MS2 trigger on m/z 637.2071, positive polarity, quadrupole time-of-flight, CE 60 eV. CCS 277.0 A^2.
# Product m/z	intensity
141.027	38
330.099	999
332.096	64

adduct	[2M+Na]+
formula	C15H18ClN3O2
